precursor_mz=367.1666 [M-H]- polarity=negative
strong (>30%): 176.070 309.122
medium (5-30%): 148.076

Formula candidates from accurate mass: C21H24N2O4 (+0.7 ppm), C19H26F2N2OS (+1.3 ppm), C18H28ClF3O2 (+2.4 ppm), C16H25ClN6O2 (+3.1 ppm), C16H24F4N2O3 (+4.3 ppm); 33 CHNOPSFCl formulas within 5 ppm. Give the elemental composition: C21H24N2O4. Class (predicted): Organic oxygen compounds > Organooxygen compounds > Ethers. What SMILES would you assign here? CC1(C)OC(C(=O)NCc2ccccc2)C(C(=O)NCc2ccccc2)O1. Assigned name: N~4~,N~5~-dibenzyl-2,2-dimethyl-1,3-dioxolane-4,5-dicarboxamide. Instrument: Orbitrap ID-X. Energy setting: NCE 15/20/60 merged.
